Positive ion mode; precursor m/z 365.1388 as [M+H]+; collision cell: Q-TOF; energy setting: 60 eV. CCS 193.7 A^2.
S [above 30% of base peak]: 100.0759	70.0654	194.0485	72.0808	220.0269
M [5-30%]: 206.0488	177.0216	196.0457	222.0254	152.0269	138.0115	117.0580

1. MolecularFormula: C17H21ClN4O3
2. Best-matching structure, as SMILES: CN1CCOC(C(=O)Nc2cc(-c3ccc(Cl)cc3)nn2CCO)C1
